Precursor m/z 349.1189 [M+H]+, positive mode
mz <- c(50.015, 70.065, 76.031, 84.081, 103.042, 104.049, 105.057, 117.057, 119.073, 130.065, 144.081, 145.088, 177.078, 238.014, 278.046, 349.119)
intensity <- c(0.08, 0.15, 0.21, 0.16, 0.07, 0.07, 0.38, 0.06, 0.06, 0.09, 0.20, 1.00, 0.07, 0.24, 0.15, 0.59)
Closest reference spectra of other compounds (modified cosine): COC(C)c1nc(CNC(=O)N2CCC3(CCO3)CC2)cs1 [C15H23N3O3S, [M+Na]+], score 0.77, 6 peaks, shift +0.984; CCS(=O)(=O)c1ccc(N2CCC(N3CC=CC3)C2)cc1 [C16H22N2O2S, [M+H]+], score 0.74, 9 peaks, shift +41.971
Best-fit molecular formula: C15H19F3N2O2S
Any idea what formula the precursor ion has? C15H20F3N2O2S+
MS2 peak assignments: 238.014 C8H7F3NO2S+, 145.088 C10H11N+, 144.081 C10H10N+, 105.057 C7H7N+, 76.031 C6H4+
Motif-indicating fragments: 70.065 = pyrrolinium (proline/pyrrolidine immonium)
Detected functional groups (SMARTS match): sulfone, tertiary amine, aniline nitrogen, benzene ring, pyrrolidine, trifluoromethyl
Output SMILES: O=S(=O)(c1ccc(N2CCC(N3CCCC3)C2)cc1)C(F)(F)F
Which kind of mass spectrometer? Orbitrap ID-X, MSn scans merged into one pseudo-MS2
Which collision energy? merged NCE 20/40/45/60
